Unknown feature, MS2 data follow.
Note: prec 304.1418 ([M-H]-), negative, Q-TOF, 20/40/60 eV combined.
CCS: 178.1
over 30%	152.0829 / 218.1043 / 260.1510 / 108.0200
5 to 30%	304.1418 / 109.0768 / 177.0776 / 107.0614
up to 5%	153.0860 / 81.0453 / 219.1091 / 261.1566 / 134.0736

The [M-H]- assignment implies a neutral mass of 304.1418 + 1.0073 = 305.1491 Da.
The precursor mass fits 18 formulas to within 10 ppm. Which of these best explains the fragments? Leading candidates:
C14H19N5O3 +0.9 ppm, 99%
C14H27NO2S2 +2.5 ppm, 92%
C12H24N3O4P -4.5 ppm, 99%
C13H23NO7 +5.3 ppm, 93%
Result: C14H19N5O3 (+0.9 ppm, RDBE 8). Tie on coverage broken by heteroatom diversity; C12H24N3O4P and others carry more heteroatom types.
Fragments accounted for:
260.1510 C13H18N5O-, loss of carbon dioxide (CO2)
218.1043 C10H12N5O-, loss of C4H6O2
152.0829 C7H10N3O-, loss of C7H8N2O2
109.0768 C6H9N2-, loss of C8H9N3O3
108.0200 C4H2N3O-, loss of C10H16N2O2
107.0614 C6H7N2-, loss of C8H11N3O3
Formula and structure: C14H19N5O3; CCCc1cc(C(=O)Nc2ccn(C(C)(C)C(=O)O)n2)[nH]n1
